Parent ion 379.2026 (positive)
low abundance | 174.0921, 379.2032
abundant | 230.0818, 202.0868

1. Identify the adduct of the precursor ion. [M+H]+
2. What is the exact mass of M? 378.1943
3. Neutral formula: C23H26N2O3
4. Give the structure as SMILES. CCc1cccc(CC)c1NC(=O)CN1C(=O)c2ccccc2C(C)(C)C1=O
5. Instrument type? Bruker timsTOF Pro 2
6. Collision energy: 20 eV
7. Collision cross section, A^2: 189.6
